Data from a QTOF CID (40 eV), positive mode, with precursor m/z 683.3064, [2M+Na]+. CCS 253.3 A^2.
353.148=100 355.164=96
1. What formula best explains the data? C18H22N2O4
